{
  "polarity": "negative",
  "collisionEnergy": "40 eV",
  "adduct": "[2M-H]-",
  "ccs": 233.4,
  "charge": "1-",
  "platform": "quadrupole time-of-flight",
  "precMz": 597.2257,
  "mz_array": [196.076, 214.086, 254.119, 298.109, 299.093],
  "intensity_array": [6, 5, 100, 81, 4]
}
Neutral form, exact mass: 299.1158
Composition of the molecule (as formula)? C17H17NO4
Fragment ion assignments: 298.109 C17H16NO4-; 254.119 C16H16NO2-; 196.076 C13H10NO-
Best-matching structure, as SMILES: O=C(O)CC1COCCN1C(=O)c1cccc2ccccc12
